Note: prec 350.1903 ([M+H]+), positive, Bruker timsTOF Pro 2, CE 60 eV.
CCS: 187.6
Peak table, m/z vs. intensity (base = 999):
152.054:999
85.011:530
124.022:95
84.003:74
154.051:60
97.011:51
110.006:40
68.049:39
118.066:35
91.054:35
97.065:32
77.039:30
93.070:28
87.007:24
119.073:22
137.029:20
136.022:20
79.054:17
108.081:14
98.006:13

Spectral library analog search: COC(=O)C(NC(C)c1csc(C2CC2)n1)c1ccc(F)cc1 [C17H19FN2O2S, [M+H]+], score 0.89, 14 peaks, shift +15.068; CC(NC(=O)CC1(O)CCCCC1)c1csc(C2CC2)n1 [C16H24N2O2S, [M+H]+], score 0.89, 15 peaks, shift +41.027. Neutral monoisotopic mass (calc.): 349.1824. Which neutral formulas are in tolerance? C18H27N3O2S (+1.8 ppm), C16H29FNO4P (+3.4 ppm), C13H25F2N7S (-8.6 ppm); 40 CHNOPSFCl formulas within 10 ppm. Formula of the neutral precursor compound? C18H27N3O2S. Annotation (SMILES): CC(NC(=O)NC1C2CCCOC2C1(C)C)c1csc(C2CC2)n1.
